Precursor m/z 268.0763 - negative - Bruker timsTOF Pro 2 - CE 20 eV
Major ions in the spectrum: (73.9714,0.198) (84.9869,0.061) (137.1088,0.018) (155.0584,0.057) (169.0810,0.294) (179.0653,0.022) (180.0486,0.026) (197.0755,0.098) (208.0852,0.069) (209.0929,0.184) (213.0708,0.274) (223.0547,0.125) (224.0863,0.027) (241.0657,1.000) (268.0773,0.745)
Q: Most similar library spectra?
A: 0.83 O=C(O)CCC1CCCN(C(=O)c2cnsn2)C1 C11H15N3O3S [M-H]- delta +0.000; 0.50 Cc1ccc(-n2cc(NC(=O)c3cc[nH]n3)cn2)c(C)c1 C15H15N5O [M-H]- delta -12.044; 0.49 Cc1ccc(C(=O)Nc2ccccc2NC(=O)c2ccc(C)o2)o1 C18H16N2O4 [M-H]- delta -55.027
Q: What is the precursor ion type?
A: [M-H]-
Q: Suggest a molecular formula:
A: C11H15N3O3S
Q: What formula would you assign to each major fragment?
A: 241.0657 C10H13N2O3S-; 223.0547 C10H11N2O2S-; 84.9869 C2HN2S-
Q: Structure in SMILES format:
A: O=C(O)CCC1CCCCN1C(=O)c1cnsn1
Q: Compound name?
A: 3-[1-(1,2,5-thiadiazole-3-carbonyl)piperidin-2-yl]propanoic acid
